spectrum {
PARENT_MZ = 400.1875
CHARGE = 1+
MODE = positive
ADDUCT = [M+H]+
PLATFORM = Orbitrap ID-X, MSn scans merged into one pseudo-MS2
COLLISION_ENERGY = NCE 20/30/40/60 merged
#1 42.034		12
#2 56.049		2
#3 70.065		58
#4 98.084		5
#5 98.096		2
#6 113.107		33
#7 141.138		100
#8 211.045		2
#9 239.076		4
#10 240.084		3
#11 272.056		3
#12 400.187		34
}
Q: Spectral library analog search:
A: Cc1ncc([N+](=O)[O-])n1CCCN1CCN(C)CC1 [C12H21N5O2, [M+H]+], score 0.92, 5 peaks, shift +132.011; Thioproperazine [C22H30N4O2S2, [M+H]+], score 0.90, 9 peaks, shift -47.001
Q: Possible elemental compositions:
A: C22H29N3S2 (-0.2 ppm), C16H28F3N3O3S (-0.3 ppm), C13H30ClN7O3S (-4.3 ppm); 43 CHNOPSFCl formulas within 5 ppm
Q: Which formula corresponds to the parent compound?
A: C22H29N3S2
Q: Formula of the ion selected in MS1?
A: C22H30N3S2+
Q: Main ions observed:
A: 272.056 C15H14NS2+, 239.076 C15H13NS+, 141.138 C8H17N2+, 113.107 C6H13N2+, 98.084 C5H10N2+, 70.065 C4H8N+, 42.034 C2H4N+
Q: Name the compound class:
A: Benzothiazines / Phenothiazines
Q: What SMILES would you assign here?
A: CCSc1ccc2c(c1)N(CCCN1CCN(C)CC1)c1ccccc1S2
Q: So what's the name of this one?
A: thiethylperazine
